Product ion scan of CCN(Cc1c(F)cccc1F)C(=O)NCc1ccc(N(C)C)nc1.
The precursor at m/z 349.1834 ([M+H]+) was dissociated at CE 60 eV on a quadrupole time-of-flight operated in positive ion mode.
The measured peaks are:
* 93.058 (150)
* 94.065 (73) "C6H8N+"
* 121.076 (1000) "C7H9N2+"
* 127.036 (46) "C7H5F2+"
* 134.048 (178) "C7H6N2O+"
* 135.056 (406) "C7H7N2O+"
* 135.092 (120)
* 136.099 (167) "C8H12N2+"
* 162.067 (108) "C8H8N3O+"
* 163.075 (283) "C8H9N3O+"
* 176.083 (250) "C9H10N3O+"
* 178.098 (881) "C9H12N3O+"
CCS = 183.5
